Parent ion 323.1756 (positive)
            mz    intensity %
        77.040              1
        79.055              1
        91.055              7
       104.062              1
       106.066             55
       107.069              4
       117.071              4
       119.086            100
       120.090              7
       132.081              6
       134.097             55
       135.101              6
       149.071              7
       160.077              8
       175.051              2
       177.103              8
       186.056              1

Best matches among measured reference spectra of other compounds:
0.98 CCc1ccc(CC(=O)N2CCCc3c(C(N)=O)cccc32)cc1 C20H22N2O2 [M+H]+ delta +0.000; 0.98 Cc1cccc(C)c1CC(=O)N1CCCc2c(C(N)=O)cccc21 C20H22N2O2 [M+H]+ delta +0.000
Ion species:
[M+H]+
Formula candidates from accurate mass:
C20H22N2O2 (+0.6 ppm), C13H22N8S (-1.5 ppm), C15H25F3N2S (-2.3 ppm), C16H18N8 (+8.9 ppm); 29 CHNOPSFCl formulas within 10 ppm
Neutral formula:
C20H22N2O2
Label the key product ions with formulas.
177.103 C10H13N2O+; 160.077 C10H10NO+; 134.097 C9H12N+; 119.086 C9H11+; 106.066 C7H8N+
Anything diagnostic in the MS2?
91.055 = benzyl/tropylium
Structure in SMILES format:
Cc1ccc(C)c(CC(=O)N2CCCc3c(C(N)=O)cccc32)c1
MS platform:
Bruker timsTOF Pro 2
Which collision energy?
40 eV
CCS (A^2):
179.7
